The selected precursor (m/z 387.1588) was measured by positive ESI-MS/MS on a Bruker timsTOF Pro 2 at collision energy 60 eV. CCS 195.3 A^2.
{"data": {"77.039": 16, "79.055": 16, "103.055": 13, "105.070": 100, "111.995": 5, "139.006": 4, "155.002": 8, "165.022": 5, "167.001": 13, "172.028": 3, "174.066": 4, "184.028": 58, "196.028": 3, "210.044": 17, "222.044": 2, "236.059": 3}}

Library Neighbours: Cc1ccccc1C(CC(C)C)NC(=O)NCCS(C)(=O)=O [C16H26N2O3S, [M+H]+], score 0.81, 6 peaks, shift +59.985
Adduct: [M+H]+
Neutral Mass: 386.1510
Candidate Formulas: C20H23ClN4O2 (+1.5 ppm), C18H27O7P (+5.4 ppm), C17H29ClF2O3S (+5.5 ppm), C12H24ClFN6O5 (+8.9 ppm); 111 CHNOPSFCl formulas within 10 ppm
Formula: C20H23ClN4O2
Precursor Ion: C20H24ClN4O2+
Fragments: 210.044 C9H9ClN3O+; 184.028 C7H7ClN3O+; 167.001 C7H4ClN2O+; 155.002 C6H4ClN2O+; 105.070 C8H9+; 103.055 C8H7+; 79.055 C6H7+; 77.039 C6H5+
Diagnostic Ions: 77.039 = phenyl
Smiles: Cc1ccc(CNC(=O)C2CCN(c3ncc(C(N)=O)cc3Cl)CC2)cc1
